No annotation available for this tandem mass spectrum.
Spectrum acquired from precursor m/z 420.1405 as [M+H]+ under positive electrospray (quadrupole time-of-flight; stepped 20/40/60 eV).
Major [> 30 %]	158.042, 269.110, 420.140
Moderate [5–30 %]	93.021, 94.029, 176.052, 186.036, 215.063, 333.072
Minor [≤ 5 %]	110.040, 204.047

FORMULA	C17H23F2N3O5S
NAME	4-({1-[6-(2,2-difluoroethoxy)pyridine-2-carbonyl]piperidin-3-yl}sulfonyl)morpholine
SMILES	O=C(c1cccc(OCC(F)F)n1)N1CCCC(S(=O)(=O)N2CCOCC2)C1
